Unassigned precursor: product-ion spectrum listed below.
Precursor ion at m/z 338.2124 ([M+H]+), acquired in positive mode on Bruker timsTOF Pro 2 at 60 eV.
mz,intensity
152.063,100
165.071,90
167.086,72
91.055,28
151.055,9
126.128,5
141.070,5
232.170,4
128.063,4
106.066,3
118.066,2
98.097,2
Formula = C22H27NO2
Smiles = CCCC1(CO)CCN(C(=O)C(c2ccccc2)c2ccccc2)C1
Name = 1-[3-(hydroxymethyl)-3-propylpyrrolidin-1-yl]-2,2-diphenylethan-1-one
